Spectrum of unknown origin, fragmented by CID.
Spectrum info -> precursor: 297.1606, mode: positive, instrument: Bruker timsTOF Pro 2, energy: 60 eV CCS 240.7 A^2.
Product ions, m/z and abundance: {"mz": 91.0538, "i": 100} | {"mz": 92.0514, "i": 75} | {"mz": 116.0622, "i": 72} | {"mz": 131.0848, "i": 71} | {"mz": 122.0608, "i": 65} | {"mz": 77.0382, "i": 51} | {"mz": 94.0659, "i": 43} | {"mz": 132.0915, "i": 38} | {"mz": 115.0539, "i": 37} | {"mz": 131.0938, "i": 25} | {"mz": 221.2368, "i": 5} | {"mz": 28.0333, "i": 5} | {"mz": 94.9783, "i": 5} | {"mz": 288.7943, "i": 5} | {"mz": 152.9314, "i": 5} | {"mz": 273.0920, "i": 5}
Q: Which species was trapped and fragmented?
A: [M+H]+
Q: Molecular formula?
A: C18H20N2O2
Q: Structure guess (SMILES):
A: Cc1cccn(CC(=O)NC2CCCc3ccccc32)c1=O
